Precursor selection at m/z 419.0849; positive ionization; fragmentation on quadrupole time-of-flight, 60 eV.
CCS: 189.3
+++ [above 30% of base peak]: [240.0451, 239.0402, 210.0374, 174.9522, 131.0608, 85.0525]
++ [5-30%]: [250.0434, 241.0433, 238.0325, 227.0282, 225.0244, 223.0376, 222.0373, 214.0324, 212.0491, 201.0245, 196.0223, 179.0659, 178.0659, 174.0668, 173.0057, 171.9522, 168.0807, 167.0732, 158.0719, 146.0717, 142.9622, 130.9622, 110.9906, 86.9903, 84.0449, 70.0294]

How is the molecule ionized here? [M+H]+
Candidate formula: C18H18N4O4S2
Tentative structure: O=C(Nc1cccc(-c2ccn[nH]2)c1)c1sccc1S(=O)(=O)N1CCOCC1
Exam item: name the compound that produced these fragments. 3-(morpholine-4-sulfonyl)-N-[3-(1H-pyrazol-5-yl)phenyl]thiophene-2-carboxamide
